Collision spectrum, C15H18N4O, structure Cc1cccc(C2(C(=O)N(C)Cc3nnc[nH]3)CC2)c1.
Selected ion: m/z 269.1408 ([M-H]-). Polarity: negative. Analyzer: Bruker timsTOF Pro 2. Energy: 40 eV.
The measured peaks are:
Weak [0-5%]: 81.035 [C5H5O-]; 109.051 [C4H5N4-]; 186.089
Medium [5-30%]: 82.041 [C3H4N3-]; 111.067 [C4H7N4-]
Strong [30-100%]: 131.087 [C10H11-]; 188.108 [C12H14NO-]
Collision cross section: 169.2
